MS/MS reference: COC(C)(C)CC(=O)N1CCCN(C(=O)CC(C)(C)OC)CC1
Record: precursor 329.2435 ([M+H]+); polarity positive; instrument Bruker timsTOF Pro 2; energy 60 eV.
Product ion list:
127.0873	64
101.1081	76
99.0923	63
99.0561	81
98.0848	22
85.0771	6
84.0816	33
84.0453	8
83.0499	100
82.0661	9
73.0655	11
70.0656	6
CCS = 176.7
